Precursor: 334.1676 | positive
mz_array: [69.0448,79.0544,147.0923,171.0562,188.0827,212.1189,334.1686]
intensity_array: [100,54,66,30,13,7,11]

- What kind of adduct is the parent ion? [M+H-H2O]+
- Deduce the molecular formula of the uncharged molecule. C19H21N5O2
- What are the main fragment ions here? 212.1189 C13H14N3+, 188.0827 C10H10N3O+, 171.0562 C10H7N2O+, 147.0923 C9H11N2+, 79.0544 C6H7+, 69.0448 C3H5N2+
- Any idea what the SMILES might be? O=C(NC1CC(Cn2cccn2)CC1O)c1cccc(-c2ccn[nH]2)c1
- Instrument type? Orbitrap ID-X
- CE: NCE 30
